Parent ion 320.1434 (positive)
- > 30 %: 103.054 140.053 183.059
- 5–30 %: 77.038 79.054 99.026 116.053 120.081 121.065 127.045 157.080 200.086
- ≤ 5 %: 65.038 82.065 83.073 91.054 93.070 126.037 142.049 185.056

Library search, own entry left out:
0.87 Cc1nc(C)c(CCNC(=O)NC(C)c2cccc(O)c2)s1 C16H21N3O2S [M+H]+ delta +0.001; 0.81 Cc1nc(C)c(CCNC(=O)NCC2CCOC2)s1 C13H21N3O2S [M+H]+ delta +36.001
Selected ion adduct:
[M+H]+
Possible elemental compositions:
C10H20F3N3O5 (+1.9 ppm), C16H21N3O2S (+2.1 ppm), C13H25ClF3NS (+4.0 ppm), C17H22NO3P (+7.5 ppm), C13H17N7O3 (-9.9 ppm); 43 CHNOPSFCl formulas within 10 ppm
Which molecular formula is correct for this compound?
C16H21N3O2S
Major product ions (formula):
183.059 C8H11N2OS+, 140.053 C7H10NS+, 127.045 C6H9NS+, 121.065 C8H9O+, 103.054 C8H7+
Diagnostic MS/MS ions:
91.054 = benzyl/tropylium, 77.038 = phenyl
Identity:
3-[2-(2,4-dimethyl-1,3-thiazol-5-yl)ethyl]-1-[(1S)-2-hydroxy-1-phenylethyl]urea
Write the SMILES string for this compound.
Cc1nc(C)c(CCNC(=O)NC(CO)c2ccccc2)s1
Instrument:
Bruker timsTOF Pro 2
Energy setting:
40 eV
CCS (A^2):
166.0
